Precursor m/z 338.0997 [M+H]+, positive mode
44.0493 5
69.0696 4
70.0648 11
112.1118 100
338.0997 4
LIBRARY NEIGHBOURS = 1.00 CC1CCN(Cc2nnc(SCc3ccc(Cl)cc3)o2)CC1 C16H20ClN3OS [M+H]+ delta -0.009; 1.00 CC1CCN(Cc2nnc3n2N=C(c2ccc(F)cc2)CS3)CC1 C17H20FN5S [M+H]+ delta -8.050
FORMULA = C15H19N3O2S2
FRAGMENTS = 112.1118 C7H14N+, 70.0648 C4H8N+, 69.0696 C5H9+, 44.0493 C2H6N+
SMILES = n1nc(SCC(=O)c2cccs2)oc1CN1CCC(C)CC1
INSTRUMENT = Orbitrap ID-X
COLLISION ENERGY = stepped or merged NCE 20/30/60
